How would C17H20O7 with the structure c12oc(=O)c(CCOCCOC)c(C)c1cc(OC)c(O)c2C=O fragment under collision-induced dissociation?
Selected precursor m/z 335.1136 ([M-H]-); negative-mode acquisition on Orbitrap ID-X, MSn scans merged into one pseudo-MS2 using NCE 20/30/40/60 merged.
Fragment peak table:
5-30%	68.9979, 175.0396 [C10H7O3-], 220.1097 [C13H16O3-], 144.0578, 248.1047 [C14H16O4-], 131.0501, 147.0450, 159.0447 [C10H7O2-]
above 30% of base peak	335.1122 [C17H19O7-], 292.0941 [C15H16O6-], 320.0887 [C16H16O7-], 203.0345 [C11H7O4-]
